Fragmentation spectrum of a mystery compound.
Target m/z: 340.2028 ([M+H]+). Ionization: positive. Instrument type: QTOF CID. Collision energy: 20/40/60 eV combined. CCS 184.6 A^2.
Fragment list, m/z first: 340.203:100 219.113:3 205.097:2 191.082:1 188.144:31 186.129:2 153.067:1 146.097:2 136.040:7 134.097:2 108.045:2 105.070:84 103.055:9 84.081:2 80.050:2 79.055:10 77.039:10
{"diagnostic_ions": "77.039 = phenyl", "formula": "C20H25N3O2", "rdbe": "10", "smiles": "Cn1ccc(C(=O)NC2CCN(CCc3ccccc3)CC2)cc1=O"}
